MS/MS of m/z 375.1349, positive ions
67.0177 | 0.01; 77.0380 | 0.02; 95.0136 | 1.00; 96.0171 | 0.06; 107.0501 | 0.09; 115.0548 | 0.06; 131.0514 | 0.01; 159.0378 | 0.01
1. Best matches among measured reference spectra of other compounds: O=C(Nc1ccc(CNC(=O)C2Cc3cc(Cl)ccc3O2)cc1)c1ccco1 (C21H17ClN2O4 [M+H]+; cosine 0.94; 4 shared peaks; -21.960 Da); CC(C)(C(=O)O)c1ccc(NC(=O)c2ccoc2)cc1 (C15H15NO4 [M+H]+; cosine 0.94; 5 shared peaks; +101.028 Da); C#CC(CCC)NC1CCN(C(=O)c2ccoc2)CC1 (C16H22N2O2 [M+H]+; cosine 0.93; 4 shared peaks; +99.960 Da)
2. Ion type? [M+H]+
3. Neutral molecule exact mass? 374.1267
4. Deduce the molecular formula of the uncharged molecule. C22H18N2O4
5. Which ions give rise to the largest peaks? 115.0548 C9H7+; 107.0501 C7H7O+; 95.0136 C5H3O2+
6. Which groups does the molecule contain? amide, benzene ring, furan
7. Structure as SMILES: O=C(NCc1ccc(NC(=O)c2ccco2)cc1)C1=Cc2ccccc2OC1
8. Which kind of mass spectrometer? Bruker timsTOF Pro 2
9. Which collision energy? 60 eV
10. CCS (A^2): 199.6
